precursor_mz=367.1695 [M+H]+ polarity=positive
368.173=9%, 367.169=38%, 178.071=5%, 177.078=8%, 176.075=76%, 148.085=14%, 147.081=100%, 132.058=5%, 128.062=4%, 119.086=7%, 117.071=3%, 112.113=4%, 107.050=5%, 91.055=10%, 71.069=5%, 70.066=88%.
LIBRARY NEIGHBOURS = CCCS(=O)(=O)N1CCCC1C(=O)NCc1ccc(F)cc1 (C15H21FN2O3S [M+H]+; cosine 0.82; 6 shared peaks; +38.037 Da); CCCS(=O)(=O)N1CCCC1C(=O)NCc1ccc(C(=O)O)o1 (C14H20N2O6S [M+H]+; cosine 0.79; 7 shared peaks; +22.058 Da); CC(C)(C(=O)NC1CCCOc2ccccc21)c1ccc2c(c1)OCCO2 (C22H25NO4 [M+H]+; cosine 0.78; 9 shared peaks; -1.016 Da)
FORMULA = C18H26N2O4S
SMILES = CCCS(=O)(=O)N1CCCC1C(=O)NCCc1ccc2c(c1)CCO2
INSTRUMENT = Bruker timsTOF Pro 2
COLLISION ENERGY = 20/40/60 eV combined
CCS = 184.7
